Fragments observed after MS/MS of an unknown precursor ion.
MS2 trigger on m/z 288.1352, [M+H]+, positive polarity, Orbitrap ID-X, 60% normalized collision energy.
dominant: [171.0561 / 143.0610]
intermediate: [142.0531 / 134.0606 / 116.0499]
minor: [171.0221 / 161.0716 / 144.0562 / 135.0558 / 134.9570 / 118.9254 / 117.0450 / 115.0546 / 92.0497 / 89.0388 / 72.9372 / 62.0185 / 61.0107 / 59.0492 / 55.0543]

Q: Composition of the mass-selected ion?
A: C15H18N3O3+
Q: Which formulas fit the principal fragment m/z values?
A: 171.0561 C10H7N2O+; 143.0610 C9H7N2+; 142.0531 C9H6N2+; 134.0606 C8H8NO+; 116.0499 C8H6N+; 89.0388 C7H5+; 55.0543 C4H7+
Q: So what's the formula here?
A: C15H17N3O3
Q: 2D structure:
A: O=C(O)CCCCNC(=O)c1ccc(-c2ccn[nH]2)cc1
Q: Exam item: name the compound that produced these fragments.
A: 5-(4-(1h-pyrazol-5-yl)benzamido)pentanoic acid
